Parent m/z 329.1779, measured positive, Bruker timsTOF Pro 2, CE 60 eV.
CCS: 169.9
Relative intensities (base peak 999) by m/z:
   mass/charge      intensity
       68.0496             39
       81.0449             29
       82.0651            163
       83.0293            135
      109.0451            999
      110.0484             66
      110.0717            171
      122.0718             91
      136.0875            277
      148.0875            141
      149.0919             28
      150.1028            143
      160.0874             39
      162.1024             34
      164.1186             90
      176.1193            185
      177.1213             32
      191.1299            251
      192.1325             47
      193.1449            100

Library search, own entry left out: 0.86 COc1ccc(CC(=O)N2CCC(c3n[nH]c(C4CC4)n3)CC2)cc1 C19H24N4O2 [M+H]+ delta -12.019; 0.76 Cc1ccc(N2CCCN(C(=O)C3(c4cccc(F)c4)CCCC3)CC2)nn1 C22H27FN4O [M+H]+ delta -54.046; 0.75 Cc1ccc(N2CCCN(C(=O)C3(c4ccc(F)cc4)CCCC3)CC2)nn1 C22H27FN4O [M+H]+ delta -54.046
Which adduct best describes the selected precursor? [M+H]+
Which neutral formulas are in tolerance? C18H21FN4O (+2.1 ppm), C11H29N4O3PS (+2.5 ppm), C10H28N6O2S2 (-2.7 ppm), C13H28O9 (-8.3 ppm); 39 CHNOPSFCl formulas within 10 ppm
Which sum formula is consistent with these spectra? C18H21FN4O
Present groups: amide; benzene ring; piperidine; aryl fluoride
Structure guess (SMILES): O=C(Cc1ccccc1F)N1CCC(c2n[nH]c(C3CC3)n2)CC1
